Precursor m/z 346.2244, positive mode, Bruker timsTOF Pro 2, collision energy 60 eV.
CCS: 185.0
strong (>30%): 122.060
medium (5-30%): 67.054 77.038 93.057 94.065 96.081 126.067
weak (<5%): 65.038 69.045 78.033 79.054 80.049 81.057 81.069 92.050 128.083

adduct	[M+H]+
formula	C18H27N5O2
smiles	Cc1ccn(C)c1C(=O)NC1CCCCC1Cc1nn(C)c(=O)n1C
